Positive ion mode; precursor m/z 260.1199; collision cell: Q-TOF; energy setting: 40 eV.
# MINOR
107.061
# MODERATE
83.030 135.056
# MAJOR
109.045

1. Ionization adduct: [M+H]+
2. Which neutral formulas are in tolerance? C16H18ClN (-0.6 ppm), C14H14FN3O (+2.1 ppm), C13H19ClFNO (-5.0 ppm), C9H14F5N3 (+7.1 ppm); 15 CHNOPSFCl formulas within 10 ppm
3. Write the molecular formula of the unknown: C14H14FN3O
4. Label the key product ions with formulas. 135.056 C7H7N2O+, 109.045 C7H6F+
5. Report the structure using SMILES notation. O=C(NCc1ccc(F)cc1)c1cn(C2CC2)cn1
